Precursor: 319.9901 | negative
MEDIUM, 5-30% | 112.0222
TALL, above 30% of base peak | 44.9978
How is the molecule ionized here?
[M+HCOO]-
What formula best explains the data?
C8H10IN3
Structure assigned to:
Iobenguane
Give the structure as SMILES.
NC(N)=NCc1cccc(I)c1
Instrument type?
Orbitrap ID-X
Collision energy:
NCE 15%
